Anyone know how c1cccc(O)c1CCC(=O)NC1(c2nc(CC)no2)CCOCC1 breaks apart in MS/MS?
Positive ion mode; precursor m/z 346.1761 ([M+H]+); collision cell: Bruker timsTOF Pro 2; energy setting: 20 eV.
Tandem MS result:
strong (>30%): 100.076 [C5H10NO+]
medium (5-30%): 107.048 [C7H7O+] 121.066 [C8H9O+] 149.060 [C9H9O2+] 181.097 [C9H13N2O2+] 198.127 [C14H16N+] 328.167 [C18H22N3O3+]
weak (<5%): 198.123 [C9H16N3O2+] 330.175 346.175 [C18H24N3O4+]
CCS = 175.7
